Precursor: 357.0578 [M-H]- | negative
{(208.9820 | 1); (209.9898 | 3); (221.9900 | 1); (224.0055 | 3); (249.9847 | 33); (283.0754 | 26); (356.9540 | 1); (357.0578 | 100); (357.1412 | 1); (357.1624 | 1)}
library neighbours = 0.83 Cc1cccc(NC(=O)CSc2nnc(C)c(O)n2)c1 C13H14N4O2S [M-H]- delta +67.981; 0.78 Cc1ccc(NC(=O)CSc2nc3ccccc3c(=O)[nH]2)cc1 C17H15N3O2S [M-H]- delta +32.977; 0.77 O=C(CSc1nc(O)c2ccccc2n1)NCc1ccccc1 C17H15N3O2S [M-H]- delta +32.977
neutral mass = 358.0655
formula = C17H15ClN4OS
smiles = c1(-c2nc(SCC(=O)Nc3ccccc3C)n[nH]2)ccc(Cl)cc1
instrument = Orbitrap ID-X
collision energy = 20% (normalized)
